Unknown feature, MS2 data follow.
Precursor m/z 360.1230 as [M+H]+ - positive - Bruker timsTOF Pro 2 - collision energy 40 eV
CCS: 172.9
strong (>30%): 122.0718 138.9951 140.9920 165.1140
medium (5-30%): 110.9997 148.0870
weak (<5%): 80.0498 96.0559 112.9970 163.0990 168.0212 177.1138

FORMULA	C17H18ClN5O2
GROUPS	amide; benzene ring; piperazine; pyrimidine; aryl chloride
SMILES	N1(C(=O)CNC(=O)c2ccccc2Cl)CCN(c2ncccn2)CC1
NAME	2-chloro-N-{2-oxo-2-[4-(pyrimidin-2-yl)piperazin-1-yl]ethyl}benzamide
